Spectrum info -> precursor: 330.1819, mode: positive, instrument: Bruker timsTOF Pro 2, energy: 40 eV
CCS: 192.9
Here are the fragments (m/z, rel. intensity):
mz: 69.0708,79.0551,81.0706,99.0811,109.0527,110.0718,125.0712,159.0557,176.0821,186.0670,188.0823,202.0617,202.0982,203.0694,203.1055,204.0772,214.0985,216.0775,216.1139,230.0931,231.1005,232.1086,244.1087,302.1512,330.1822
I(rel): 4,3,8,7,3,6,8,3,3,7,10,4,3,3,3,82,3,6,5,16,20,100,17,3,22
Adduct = [M+H]+
Formula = C18H23N3O3
Smiles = CCn1ccnc(Nc2ccc(OCC3CCOCC3)cc2)c1=O
Name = 1-ethyl-3-({4-[(oxan-4-yl)methoxy]phenyl}amino)-1,2-dihydropyrazin-2-one
